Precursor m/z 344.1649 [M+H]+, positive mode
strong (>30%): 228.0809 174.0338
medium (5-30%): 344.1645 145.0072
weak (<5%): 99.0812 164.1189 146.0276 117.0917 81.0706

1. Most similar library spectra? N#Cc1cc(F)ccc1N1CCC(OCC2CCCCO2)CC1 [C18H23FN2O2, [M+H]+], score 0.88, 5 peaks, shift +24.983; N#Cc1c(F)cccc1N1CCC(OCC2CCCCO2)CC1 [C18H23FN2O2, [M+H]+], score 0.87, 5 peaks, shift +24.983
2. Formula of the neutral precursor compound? C15H25N3O4S
3. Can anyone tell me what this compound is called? 1-[(1-methyl-1H-pyrazol-5-yl)sulfonyl]-4-[(oxan-2-yl)methoxy]piperidine
4. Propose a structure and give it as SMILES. O=S(=O)(c1ccnn1C)N1CCC(OCC2CCCCO2)CC1
5. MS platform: Bruker timsTOF Pro 2
6. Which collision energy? 20 eV
7. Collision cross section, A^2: 171.4
